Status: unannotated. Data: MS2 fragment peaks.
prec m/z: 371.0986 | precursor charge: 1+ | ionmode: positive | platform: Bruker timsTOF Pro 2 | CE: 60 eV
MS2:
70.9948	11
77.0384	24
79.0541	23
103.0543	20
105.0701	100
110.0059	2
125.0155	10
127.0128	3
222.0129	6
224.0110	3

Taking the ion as [M+H]+, the neutral mass is 371.0986 - 1.0073 = 370.0913 Da.
There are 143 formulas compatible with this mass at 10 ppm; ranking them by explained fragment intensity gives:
C15H16F2N4O3S +0.6 ppm, 100%
C16H20FN2O3PS -0.8 ppm, 100%
C13H10F4N8O -0.1 ppm, 99%
C18H18N4OS2 -2.4 ppm, 99%
C20H19ClN2OS +1.8 ppm, 97%
C20H19ClN2OS or C15H16F2N4O3S? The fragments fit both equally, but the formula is C20H19ClN2OS (+1.8 ppm, RDBE 12).
Fragment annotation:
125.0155 C7H6Cl+, loss of C13H14N2OS; chlorobenzyl
105.0701 C8H9+, loss of C12H11ClN2OS
103.0543 C8H7+, loss of C12H13ClN2OS
79.0541 C6H7+, loss of C14H13ClN2OS
77.0384 C6H5+, loss of C14H15ClN2OS; phenyl
Bond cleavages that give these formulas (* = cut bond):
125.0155 *Cc1cccc(Cl)c1
105.0701 *C(C)c1ccccc1
103.0543 *C(C)c1ccccc1
79.0541 *c1ccccc1
Taken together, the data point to 2-{2-[(3-chlorophenyl)methyl]-1,3-thiazol-4-yl}-N-(1-phenylethyl)acetamide (C20H19ClN2OS; CC(NC(=O)Cc1csc(Cc2cccc(Cl)c2)n1)c1ccccc1).
